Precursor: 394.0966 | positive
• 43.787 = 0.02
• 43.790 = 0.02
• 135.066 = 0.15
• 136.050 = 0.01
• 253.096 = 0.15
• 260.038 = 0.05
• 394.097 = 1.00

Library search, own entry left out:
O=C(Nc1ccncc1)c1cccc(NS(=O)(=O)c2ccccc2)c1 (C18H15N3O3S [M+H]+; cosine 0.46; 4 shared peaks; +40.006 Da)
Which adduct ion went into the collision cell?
[M+H]+
State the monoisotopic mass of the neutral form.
393.0896
Formulas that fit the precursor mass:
C19H15N5O3S (-0.6 ppm), C11H17ClFN9O2S (-1.3 ppm), C20H8FN9 (+1.7 ppm), C14H15F4N5O2S (+2.7 ppm), C17H22Cl2FNO4 (-4.2 ppm); 80 CHNOPSFCl formulas within 5 ppm
Empirical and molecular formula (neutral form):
C19H15N5O3S
SMILES:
O=C(Nc1nc2ccncc2[nH]1)c1ccc(NS(=O)(=O)c2ccccc2)cc1
MS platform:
Orbitrap ID-X
Collision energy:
NCE 20
